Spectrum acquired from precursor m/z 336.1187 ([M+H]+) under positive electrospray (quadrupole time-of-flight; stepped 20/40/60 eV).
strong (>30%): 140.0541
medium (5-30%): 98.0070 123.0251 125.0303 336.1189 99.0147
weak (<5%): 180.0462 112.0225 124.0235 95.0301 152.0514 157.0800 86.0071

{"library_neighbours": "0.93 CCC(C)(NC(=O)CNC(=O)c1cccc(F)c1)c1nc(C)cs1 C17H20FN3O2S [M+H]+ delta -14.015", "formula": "C16H18FN3O2S", "fragments": "180.0462 C9H7FNO2+, 123.0251 C7H4FO+", "smiles": "CCC(C)(NC(=O)CNC(=O)c1cccc(F)c1)c1nccs1"}
